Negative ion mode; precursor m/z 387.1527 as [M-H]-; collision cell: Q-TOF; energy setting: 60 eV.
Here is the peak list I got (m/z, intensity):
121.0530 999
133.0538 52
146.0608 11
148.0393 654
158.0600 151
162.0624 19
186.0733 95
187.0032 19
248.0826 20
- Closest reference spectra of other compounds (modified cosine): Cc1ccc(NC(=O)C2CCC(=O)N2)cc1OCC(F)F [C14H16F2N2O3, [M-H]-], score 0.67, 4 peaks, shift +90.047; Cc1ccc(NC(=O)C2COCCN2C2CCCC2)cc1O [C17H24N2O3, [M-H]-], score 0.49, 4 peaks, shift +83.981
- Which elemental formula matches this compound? C21H22F2N2O3
- Annotate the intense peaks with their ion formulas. 186.0733 C9H10F2NO-, 158.0600 C10H8NO-, 148.0393 C8H6NO2-, 133.0538 C8H7NO-, 121.0530 C7H7NO-
- Rings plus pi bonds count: 11
- Structural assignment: c1cc(NC(=O)C2Cc3ccccc3CN2C(C)=O)cc(OCC(F)F)c1C
- Identified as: 2-acetyl-N-[3-(2,2-difluoroethoxy)-4-methylphenyl]-1,2,3,4-tetrahydroisoquinoline-3-carboxamide
